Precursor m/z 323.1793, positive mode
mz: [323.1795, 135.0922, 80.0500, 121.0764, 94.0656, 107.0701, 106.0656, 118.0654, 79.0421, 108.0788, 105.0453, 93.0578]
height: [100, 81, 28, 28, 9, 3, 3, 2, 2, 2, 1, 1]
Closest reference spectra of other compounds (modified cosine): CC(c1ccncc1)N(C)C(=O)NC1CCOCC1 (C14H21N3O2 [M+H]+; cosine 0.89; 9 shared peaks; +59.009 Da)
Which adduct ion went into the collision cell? [M+H]+
What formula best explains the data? C17H26N2O2S
Interpreted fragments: 135.0922 C8H11N2+, 121.0764 C7H9N2+, 94.0656 C6H8N+, 80.0500 C5H6N+
Connectivity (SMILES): C12CCCCC1C(CS(=O)(=O)N(C)C(C)c1ccncc1)C2
MS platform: Bruker timsTOF Pro 2
CE: stepped 20/40/60 eV
Collision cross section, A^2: 186.4
